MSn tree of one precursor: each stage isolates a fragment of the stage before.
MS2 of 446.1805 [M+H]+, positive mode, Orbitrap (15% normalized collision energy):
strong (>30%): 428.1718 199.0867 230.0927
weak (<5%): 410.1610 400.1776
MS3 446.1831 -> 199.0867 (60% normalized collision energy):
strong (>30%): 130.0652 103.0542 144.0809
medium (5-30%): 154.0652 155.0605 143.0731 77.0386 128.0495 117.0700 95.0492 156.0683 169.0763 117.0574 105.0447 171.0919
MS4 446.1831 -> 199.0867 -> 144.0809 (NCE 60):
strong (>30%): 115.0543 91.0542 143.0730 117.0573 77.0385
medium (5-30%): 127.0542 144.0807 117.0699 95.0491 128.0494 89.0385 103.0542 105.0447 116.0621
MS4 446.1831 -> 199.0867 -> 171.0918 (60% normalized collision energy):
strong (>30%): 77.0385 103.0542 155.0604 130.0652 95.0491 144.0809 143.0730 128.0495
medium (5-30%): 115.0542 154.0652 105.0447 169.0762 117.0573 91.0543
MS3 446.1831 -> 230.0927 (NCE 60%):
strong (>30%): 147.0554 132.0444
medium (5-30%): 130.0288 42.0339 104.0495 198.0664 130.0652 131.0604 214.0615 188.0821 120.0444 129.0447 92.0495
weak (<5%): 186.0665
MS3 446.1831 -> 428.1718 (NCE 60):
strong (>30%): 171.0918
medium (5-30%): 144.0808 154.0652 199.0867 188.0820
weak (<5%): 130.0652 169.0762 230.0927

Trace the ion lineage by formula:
C24H24N5O4+ -(C12H13N3O3)-> C12H11N2O+ -(C2HNO)-> C10H10N+
C24H24N5O4+ -(C12H13N3O3)-> C12H11N2O+ -(CO)-> C11H11N2+
C24H24N5O4+ -(C12H12N2O2)-> C12H12N3O2+
C24H24N5O4+ -(H2O)-> C24H22N5O3+
1. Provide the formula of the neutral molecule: C24H23N5O4
2. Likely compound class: Diazanaphthalenes / Benzodiazines
3. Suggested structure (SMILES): c1ccc2c(c1)N1C(=O)C(C)NC1C2(O)CC1C(=O)NC(C)c2nc3ccccc3c(=O)n21
4. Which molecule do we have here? Fumiquinazoline a
